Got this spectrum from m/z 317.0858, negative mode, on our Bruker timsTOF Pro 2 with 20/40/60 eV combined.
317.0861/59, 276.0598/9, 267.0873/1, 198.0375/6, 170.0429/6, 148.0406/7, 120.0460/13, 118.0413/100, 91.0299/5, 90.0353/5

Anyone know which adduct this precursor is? [M-H]-
Anyone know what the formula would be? C15H12F2N4O2
Main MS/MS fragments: 148.0406 C8H6NO2-, 120.0460 C7H6NO-, 118.0413 C6H4N3-
Ring/double-bond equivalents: 11
Please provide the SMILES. O=C(NCc1cccc(OC(F)F)c1)c1cnn2ncccc12
